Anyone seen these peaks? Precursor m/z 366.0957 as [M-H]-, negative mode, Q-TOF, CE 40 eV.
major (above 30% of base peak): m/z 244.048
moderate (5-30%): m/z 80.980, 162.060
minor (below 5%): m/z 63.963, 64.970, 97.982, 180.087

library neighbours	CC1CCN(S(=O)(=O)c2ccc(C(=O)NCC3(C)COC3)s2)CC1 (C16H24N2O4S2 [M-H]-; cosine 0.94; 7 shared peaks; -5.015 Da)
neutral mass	367.1024
formula	C16H21N3O3S2
fragments	244.048 C10H14NO2S2-; 162.060 C6H12NO2S-; 80.980 C4HS-
rdbe	8
smiles	CC1CCN(S(=O)(=O)c2ccc(C(=O)NCc3ccc[nH]3)s2)CC1
